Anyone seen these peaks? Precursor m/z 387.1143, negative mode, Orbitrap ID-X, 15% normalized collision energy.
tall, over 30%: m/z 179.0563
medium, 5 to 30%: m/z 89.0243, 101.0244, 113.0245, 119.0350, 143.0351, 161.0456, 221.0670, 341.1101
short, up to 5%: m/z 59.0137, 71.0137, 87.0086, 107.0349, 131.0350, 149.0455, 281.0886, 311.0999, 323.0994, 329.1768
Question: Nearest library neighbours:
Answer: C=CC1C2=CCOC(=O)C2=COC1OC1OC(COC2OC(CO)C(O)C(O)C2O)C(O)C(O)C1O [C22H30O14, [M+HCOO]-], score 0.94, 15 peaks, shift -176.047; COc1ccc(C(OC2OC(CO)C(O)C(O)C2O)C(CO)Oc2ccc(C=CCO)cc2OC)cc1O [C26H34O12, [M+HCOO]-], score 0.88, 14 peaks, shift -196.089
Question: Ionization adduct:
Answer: [M+HCOO]-
Question: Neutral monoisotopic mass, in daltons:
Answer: 342.1162
Question: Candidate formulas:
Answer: C12H22O11 (-0.3 ppm), C12H21F3N4S2 (+0.4 ppm), C11H17F3N4O5 (+2.9 ppm); 37 CHNOPSFCl formulas within 5 ppm
Question: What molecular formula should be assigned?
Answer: C12H22O11
Question: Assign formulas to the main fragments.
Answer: 341.1101 C12H21O11-; 179.0563 C6H11O6-; 101.0244 C4H5O3-
Question: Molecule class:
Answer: Organic oxygen compounds / Organooxygen compounds
Question: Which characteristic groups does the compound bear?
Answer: alcohol, glycoside
Question: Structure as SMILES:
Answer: OCC1OC(OCC2OC(O)C(O)C(O)C2O)C(O)C(O)C1O
Question: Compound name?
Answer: melibiose
Question: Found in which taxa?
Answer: Escherichia coli, Homo sapiens and others
